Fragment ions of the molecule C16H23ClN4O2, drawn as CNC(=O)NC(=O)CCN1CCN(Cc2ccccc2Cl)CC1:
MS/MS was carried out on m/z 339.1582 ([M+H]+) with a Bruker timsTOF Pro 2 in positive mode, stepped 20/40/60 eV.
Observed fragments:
> 30 %:
125.0158, 308.1168
5–30 %:
180.0582, 223.1003
≤ 5 %:
89.0392, 97.0764, 99.0558, 99.0919
Collision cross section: 184.1
